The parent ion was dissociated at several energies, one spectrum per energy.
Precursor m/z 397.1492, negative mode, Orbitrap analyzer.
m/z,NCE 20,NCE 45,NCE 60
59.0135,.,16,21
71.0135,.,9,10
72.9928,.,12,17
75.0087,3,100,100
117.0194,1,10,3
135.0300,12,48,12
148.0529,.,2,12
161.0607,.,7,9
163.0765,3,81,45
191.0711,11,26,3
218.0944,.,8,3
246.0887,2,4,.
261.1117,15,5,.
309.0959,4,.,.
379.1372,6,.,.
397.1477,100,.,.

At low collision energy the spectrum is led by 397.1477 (C19H25O9-); at high energy, 75.0087 (C2H3O3-) takes over.
1. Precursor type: [M-H]-
2. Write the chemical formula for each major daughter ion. 261.1117 C15H17O4-, 191.0711 C11H11O3-, 163.0765 C10H11O2-, 148.0529 C9H8O2-, 135.0300 C4H7O5-, 117.0194 C4H5O4-, 75.0087 C2H3O3-, 72.9928 C2HO3-
3. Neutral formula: C19H26O9
4. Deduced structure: C=C(COC(=O)C(O)C(O)CO)C12OC1C1(C)C(=CC2=O)C(O)C(O)CC1C
